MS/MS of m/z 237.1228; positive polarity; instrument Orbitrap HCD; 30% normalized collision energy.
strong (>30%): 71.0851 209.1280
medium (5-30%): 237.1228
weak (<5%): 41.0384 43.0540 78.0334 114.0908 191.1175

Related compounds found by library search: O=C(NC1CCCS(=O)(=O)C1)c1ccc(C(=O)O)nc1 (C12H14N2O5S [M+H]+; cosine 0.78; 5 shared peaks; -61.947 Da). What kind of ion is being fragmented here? [M+H]+. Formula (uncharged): C12H16N2O3. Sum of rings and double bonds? 6. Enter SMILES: c1cc(C(=O)NCC(C)(C)C)cnc1C(=O)O. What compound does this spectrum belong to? 5-[(2,2-dimethylpropyl)carbamoyl]pyridine-2-carboxylic acid.
